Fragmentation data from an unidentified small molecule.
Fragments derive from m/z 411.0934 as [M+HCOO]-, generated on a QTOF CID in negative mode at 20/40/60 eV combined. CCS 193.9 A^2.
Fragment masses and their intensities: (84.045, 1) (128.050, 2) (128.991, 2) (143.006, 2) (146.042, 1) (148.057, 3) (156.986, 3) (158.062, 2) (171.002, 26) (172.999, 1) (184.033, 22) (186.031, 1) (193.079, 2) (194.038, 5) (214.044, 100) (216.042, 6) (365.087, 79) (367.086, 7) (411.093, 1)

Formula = C18H17ClF2N2O2
Smiles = O=C(NCc1ccc(F)cc1)N1CCOC(c2ccc(F)c(Cl)c2)C1
Name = 2-(3-chloro-4-fluorophenyl)-N-[(4-fluorophenyl)methyl]morpholine-4-carboxamide
